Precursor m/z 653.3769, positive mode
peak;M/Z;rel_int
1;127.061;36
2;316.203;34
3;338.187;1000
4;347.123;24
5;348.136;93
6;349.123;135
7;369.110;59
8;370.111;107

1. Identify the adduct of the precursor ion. [2M+Na]+
2. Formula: C18H25N3O2
3. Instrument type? Bruker timsTOF Pro 2
4. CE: 40 eV
5. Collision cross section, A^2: 245.9
